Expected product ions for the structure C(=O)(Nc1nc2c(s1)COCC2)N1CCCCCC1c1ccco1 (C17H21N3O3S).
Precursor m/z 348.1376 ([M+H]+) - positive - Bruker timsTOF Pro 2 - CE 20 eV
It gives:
81.034; 3 C5H5O+ / 84.081; 25 C5H10N+ / 98.097; 2 C6H12N+ / 121.101; 3 C9H13+ / 127.033; 4 C5H7N2S+ / 149.097; 10 C10H13O+ / 157.044; 100 C6H9N2OS+ / 159.041; 5 / 166.123; 38 C10H16NO+ / 183.023; 19 / 192.102; 8 C11H14NO2+ / 266.096; 10 C12H16N3O2S+ / 348.138; 100 C17H22N3O3S+
Ion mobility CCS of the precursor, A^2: 181.8
